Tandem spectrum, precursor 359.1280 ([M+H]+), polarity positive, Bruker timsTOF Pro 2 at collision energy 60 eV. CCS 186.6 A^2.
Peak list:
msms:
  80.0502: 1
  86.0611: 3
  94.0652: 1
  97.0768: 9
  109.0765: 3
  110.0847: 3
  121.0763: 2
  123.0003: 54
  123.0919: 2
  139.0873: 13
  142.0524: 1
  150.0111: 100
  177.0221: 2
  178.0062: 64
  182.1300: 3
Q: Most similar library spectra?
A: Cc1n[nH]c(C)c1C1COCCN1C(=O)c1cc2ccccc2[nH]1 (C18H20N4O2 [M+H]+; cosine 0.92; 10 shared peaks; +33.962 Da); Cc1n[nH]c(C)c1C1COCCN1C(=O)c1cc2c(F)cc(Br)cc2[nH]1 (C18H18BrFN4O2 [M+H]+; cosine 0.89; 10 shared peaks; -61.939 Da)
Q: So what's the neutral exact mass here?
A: 358.1197
Q: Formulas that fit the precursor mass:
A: C18H19ClN4O2 (+3.0 ppm), C18H27ClOS2 (+4.3 ppm), C15H23Cl2F3N2 (+4.7 ppm); 96 CHNOPSFCl formulas within 10 ppm
Q: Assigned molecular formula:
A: C18H19ClN4O2
Q: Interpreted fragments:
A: 178.0062 C9H5ClNO+, 150.0111 C8H5ClN+, 139.0873 C7H11N2O+, 97.0768 C5H9N2+, 86.0611 C4H8NO+
Q: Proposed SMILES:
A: c1(C)[nH]nc(C)c1C1COCCN1C(=O)c1[nH]c2ccccc2c1Cl
